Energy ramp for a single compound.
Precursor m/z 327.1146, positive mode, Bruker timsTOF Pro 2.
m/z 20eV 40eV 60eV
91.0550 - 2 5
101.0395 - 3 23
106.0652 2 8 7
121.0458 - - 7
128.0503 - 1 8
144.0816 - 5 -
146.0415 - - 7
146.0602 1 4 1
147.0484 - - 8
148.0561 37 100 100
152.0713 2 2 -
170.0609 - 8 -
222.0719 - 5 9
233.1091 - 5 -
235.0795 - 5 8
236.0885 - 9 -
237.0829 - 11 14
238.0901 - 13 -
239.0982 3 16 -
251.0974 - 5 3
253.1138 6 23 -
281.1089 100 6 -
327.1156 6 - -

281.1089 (C17H14FN2O+) rules the low-energy spectrum, and 148.0561 (C9H7FN+) rules the high-energy one.
Q: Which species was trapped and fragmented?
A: [M+H]+
Q: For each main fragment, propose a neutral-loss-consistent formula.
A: 281.1089 C17H14FN2O+; 253.1138 C16H14FN2+; 239.0982 C15H12FN2+; 237.0829 C15H10FN2+; 148.0561 C9H7FN+
Q: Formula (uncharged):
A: C18H15FN2O3
Q: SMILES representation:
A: O=C(O)Cc1cccc(NC(=O)Cc2c[nH]c3ccc(F)cc23)c1
Q: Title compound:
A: 2-{3-[2-(5-fluoro-1H-indol-3-yl)acetamido]phenyl}acetic acid
